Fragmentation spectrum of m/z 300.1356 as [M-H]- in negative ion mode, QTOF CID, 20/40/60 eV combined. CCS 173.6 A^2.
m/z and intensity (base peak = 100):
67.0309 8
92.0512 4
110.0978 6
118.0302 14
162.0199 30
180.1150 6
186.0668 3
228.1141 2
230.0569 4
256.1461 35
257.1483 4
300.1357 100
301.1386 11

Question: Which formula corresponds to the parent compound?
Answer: C16H19N3O3
Question: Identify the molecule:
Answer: 3-[1-(pentan-3-yl)-1H-pyrazole-5-amido]benzoic acid
Question: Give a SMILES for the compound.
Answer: CCC(CC)n1nccc1C(=O)Nc1cccc(C(=O)O)c1
